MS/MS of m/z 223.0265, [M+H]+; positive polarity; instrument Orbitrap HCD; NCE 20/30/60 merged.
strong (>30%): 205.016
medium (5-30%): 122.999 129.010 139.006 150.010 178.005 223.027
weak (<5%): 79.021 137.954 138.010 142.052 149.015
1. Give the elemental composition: C10H7ClN2O2
2. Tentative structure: O=C(O)c1cn[nH]c1-c1cccc(Cl)c1
